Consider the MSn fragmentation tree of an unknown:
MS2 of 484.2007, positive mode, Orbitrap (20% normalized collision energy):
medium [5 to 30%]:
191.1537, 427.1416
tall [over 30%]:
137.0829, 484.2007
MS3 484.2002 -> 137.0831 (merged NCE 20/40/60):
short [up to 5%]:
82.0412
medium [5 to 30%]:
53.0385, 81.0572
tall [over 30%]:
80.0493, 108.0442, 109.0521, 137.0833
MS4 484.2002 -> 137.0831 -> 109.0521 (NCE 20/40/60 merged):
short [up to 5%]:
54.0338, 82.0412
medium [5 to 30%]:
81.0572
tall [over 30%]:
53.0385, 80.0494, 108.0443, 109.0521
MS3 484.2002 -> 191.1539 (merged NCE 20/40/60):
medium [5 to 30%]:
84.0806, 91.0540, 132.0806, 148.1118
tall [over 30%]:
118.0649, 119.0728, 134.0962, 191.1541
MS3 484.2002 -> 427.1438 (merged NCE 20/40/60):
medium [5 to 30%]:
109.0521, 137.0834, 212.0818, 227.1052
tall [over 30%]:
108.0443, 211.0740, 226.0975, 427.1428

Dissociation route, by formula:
C24H30N5O4S+ -(C12H11N3O4S)-> C12H19N2+
C24H30N5O4S+ -(C3H7N)-> C21H23N4O4S+
adduct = [M+H]+
formula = C24H29N5O4S
smiles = CCOc1ccc(NS(=O)(=O)c2cc(C(=O)N3CCN(c4cccc(C)c4)C(C)C3)n[nH]2)cc1
